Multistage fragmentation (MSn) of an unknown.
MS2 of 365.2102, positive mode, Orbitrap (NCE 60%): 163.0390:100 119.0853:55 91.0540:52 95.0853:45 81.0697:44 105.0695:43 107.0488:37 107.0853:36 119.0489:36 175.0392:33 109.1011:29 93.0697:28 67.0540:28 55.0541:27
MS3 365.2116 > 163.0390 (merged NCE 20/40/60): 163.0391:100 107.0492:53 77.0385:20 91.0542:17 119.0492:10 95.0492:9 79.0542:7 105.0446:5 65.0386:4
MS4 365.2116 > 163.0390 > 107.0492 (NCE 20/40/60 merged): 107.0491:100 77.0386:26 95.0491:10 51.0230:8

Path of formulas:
C24H29O3+ -(C15H22)-> C9H7O3+ -(C2O2)-> C7H7O+
1. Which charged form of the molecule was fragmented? [M+H-H2O]+
2. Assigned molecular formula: C24H30O4
3. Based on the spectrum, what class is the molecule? Coumarins and derivatives
4. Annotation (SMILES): C=C1CCC2C(C)(C)C(O)CCC2(C)C1COc1ccc2ccc(=O)oc2c1
5. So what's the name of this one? Gummosin
6. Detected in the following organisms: Ferula assa-foetida, Ferula kokanica, among others
